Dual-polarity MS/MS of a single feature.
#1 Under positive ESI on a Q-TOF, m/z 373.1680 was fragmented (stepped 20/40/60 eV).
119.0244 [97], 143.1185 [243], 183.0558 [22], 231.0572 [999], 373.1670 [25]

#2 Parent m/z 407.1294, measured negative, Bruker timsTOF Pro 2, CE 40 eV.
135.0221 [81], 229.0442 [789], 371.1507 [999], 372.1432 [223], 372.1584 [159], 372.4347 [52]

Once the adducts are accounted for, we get 372.1607 from 373.1680 as [M+H]+, 372.1600 from 407.1294 as [M+Cl]-.
1. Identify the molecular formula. C19H21FN4O3
2. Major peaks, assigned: from the [M+H]+ precursor, 231.0572 C12H8FN2O2+, 143.1185 C7H15N2O+, 119.0244 C6H3N2O+
3. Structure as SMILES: O=C(Nc1ccc(Oc2ccc(F)cc2)nc1)N1CCN2CCOCC2C1
